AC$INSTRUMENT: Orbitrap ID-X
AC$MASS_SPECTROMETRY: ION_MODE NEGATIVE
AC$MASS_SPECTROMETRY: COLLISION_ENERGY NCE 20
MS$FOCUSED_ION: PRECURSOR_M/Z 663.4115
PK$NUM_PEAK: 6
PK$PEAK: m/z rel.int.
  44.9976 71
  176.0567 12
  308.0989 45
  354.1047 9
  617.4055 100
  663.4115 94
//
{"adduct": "[M+HCOO]-", "neutral_mass": "618.4132", "neutral_losses": "CH2O2 (formic acid from the adduct) to 617.4055", "formula": "C36H58O8", "class": "Lipids and lipid-like molecules / Prenol lipids", "np_class": "Terpenoids; Triterpenoids; Oleanane triterpenoids", "smiles": "CC1OC(OC2CCC3(C)C(CCC4(C)C3C=CC3=C5CC(C)(C)CCC5(CO)C(O)CC34C)C2(C)CO)C(O)C(O)C1O", "name": "Prosapogenin D", "main_genus": "Bupleurum"}
